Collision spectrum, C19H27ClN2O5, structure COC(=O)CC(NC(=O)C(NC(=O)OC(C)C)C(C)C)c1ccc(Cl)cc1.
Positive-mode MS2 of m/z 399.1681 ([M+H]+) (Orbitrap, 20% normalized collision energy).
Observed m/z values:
over 30%: [214.0630 / 116.0705]
5 to 30%: [313.1313 / 197.0364 / 186.1125 / 158.1174 / 155.0257 / 144.0655 / 117.1022 / 72.0806]
up to 5%: [203.1393 / 165.0103 / 140.0262 / 98.0599]
